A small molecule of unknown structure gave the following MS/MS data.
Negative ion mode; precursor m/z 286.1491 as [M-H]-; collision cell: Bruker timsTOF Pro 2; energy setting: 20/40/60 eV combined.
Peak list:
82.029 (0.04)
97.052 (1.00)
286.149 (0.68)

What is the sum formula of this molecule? C12H19F2N5O
Structure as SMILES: FC1(F)CCC(CCNC(=O)Nc2cnnn2C)CC1
